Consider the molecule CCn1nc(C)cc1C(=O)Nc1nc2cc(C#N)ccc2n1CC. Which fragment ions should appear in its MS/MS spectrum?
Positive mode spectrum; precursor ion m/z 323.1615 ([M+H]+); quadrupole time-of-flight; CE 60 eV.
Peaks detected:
idx,mass/charge,Abundance,label
1,83.0608,57,C4H7N2+
2,90.0340,4,C6H4N+
3,95.0604,2,C5H7N2+
4,96.0686,3,C5H8N2+
5,109.0401,41,C5H5N2O+
6,111.0922,13,C6H11N2+
7,115.0299,3,
8,117.0451,7,C7H5N2+
9,130.0406,24,
10,142.0407,4,C8H4N3+
11,157.0512,29,C8H5N4+
12,158.0362,5,
13,159.0671,6,C8H7N4+
14,185.0464,100,C9H5N4O+
15,213.0780,6,C11H9N4O+
Collision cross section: 186.1
